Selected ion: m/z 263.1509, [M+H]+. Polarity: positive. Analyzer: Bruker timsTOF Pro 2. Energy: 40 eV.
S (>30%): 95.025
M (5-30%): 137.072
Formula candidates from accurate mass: C10H19FN4O3 (-1.9 ppm), C13H18N4O2 (+2.5 ppm), C13H26OS2 (+4.3 ppm), C8H18F4N4O (+7.4 ppm), C12H22O6 (+7.6 ppm); 8 CHNOPSFCl formulas within 10 ppm
Neutral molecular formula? C13H18N4O2
Note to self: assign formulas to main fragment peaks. 137.072 C7H9N2O+, 95.025 C4H3N2O+
For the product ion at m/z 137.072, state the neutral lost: C6H10N2O
Unsaturation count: 7
Give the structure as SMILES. Cc1cc(CN(C)C(=O)c2ccn(C(C)C)n2)no1
